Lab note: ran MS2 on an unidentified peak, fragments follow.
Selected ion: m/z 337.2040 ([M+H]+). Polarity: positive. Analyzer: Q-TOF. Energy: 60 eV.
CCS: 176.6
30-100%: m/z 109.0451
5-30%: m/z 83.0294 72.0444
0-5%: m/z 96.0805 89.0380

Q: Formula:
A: C17H25FN4O2
Q: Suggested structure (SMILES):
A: NC(=O)CCNC(=O)NCC1CCN(Cc2ccccc2F)CC1
Q: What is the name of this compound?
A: 3-{[({1-[(2-fluorophenyl)methyl]piperidin-4-yl}methyl)carbamoyl]amino}propanamide
